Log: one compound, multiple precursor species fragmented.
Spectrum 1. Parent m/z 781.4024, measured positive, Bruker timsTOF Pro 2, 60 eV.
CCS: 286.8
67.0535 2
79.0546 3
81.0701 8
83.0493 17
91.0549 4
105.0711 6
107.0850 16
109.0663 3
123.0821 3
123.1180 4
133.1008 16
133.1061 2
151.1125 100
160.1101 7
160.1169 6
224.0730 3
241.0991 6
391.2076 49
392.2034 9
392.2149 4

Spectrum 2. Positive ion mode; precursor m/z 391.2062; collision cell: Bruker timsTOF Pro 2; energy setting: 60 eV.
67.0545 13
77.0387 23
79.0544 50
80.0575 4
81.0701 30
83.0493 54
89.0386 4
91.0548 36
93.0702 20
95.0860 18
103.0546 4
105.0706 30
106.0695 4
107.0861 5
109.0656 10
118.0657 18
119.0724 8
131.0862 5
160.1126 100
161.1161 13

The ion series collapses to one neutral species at 390.1976 from 781.4024 as [2M+H]+; 390.1989 from 391.2062 as [M+H]+.
FORMULA: C21H30N2O3S
FRAGMENTS: from the [2M+H]+ precursor, 151.1125 C10H15O+; 133.1008 C10H13+; 107.0850 C8H11+; 83.0493 C5H7O+; 81.0701 C6H9+
SMILES: O=S(=O)(c1ccc(CNC2C3CCOC3C23CCCC3)cc1)N1CCCC1
